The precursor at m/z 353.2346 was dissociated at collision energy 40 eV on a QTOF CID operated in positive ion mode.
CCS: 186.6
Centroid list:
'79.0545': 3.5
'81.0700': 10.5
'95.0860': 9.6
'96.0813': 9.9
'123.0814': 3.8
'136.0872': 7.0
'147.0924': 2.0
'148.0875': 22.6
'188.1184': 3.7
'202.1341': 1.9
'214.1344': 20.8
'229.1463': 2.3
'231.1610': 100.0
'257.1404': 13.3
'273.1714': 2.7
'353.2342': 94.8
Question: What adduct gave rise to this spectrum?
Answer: [M+H]+
Question: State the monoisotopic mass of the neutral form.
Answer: 352.2263
Question: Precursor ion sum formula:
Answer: C21H29N4O+
Question: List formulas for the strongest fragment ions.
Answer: 257.1404 C14H17N4O+, 231.1610 C13H19N4+, 214.1344 C13H16N3+, 148.0875 C8H10N3+, 81.0700 C6H9+
Question: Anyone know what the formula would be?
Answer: C21H28N4O
Question: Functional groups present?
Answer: amide; aniline nitrogen; piperidine; pyrrolidine; pyrimidine
Question: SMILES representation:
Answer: O=C(CC1CCC2CC12)N1CC2CC(C1)N(c1ccnc(C3CC3)n1)C2
